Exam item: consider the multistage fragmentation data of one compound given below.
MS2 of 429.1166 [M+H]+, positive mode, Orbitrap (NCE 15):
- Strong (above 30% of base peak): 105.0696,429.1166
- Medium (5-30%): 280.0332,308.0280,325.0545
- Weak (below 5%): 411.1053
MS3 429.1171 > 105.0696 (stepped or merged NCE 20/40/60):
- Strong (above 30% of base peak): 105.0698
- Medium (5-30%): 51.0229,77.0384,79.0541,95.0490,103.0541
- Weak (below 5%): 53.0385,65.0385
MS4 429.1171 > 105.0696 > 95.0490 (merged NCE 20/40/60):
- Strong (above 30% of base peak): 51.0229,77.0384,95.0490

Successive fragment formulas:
C22H26BrN2O2+ -(C14H17BrN2O2)-> C8H9+
Question: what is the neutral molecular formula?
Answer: C22H25BrN2O2
Question: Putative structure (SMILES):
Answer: Cc1ccccc1CNC(=O)C1(C)CCCN(C(=O)c2ccccc2Br)C1
